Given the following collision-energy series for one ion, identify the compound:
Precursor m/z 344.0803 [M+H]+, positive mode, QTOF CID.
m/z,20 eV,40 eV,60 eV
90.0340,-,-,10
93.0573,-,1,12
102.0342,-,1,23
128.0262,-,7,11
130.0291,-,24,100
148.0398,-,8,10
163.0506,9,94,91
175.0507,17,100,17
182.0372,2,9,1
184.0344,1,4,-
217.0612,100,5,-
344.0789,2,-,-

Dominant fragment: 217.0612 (C11H9N2O3+) at low energy, 130.0291 (C8H4NO+) at high energy.
Which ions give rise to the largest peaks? 217.0612 C11H9N2O3+; 175.0507 C9H7N2O2+; 163.0506 C8H7N2O2+; 130.0291 C8H4NO+; 128.0262 C6H7ClN+; 102.0342 C7H4N+; 93.0573 C6H7N+. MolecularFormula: C17H14ClN3O3. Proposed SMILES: O=C(CCn1[nH]c(=O)c2ccccc2c1=O)Nc1cccc(Cl)c1. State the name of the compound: N-(3-chlorophenyl)-3-(1,4-dioxo-1,2,3,4-tetrahydrophthalazin-2-yl)propanamide.
